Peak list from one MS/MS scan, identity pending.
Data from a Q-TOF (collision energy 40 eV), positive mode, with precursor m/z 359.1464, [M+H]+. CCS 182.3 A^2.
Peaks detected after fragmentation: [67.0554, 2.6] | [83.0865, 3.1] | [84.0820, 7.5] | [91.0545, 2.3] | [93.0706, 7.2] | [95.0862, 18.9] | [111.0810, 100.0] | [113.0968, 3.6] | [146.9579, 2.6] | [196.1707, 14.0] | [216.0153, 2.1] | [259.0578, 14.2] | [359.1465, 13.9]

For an [M+H]+ ion, the uncharged species has mass 359.1464 - 1.0073 = 358.1391 Da.
formula_candidates=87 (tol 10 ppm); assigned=C16H26N2O3S2; error=+1.8 ppm; rdbe=5
Fragment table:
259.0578 C10H15N2O2S2+, loss of C6H12O
196.1707 C12H22NO+, loss of C4H5NO2S2
113.0968 C7H13O+, loss of C9H14N2O2S2
111.0810 C7H11O+, loss of C9H16N2O2S2
95.0862 C7H11+, loss of C9H16N2O3S2
93.0706 C7H9+, loss of C9H18N2O3S2
84.0820 C5H10N+, loss of C11H17NO3S2; tetrahydropyridinium (piperidine type)
Observed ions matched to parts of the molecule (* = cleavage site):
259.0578 *CN1CCC(NS(=O)(=O)c2cccs2)CC1
196.1707 *C1CCN(CC2CCOC(C)C2)CC1
113.0968 *CC1CCOC(C)C1
111.0810 *CC1CCOC(C)C1
It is N-{1-[(2-methyloxan-4-yl)methyl]piperidin-4-yl}thiophene-2-sulfonamide, C16H26N2O3S2; SMILES string CC1CC(CN2CCC(NS(=O)(=O)c3cccs3)CC2)CCO1.
